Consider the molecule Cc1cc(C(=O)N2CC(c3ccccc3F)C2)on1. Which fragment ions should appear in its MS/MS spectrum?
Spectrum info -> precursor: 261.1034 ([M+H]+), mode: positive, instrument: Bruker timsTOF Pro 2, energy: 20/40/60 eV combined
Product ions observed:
+++ [30-100%]	261.1045 [C14H14FN2O2+], 109.0457 [C7H6F+]
++ [5-30%]	139.0510 [C6H7N2O2+], 135.0613 [C9H8F+], 110.0286, 83.0303, 82.0297
+ [0-5%]	115.0550
CCS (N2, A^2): 157.7
